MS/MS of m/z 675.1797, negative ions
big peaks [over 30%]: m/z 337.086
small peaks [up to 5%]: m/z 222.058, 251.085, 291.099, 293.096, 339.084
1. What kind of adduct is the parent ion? [2M-H]-
2. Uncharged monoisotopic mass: 338.0936
3. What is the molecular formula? C15H18N2O5S
4. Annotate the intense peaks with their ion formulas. 337.086 C15H17N2O5S-; 293.096 C14H17N2O3S-
5. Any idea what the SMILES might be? COc1ccc(CNC(=O)C2CSCN2C(C)=O)cc1C(=O)O
6. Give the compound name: 5-{[(3-acetyl-1,3-thiazolidin-4-yl)formamido]methyl}-2-methoxybenzoic acid
7. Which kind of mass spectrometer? Bruker timsTOF Pro 2
8. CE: 20 eV
9. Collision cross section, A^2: 257.4
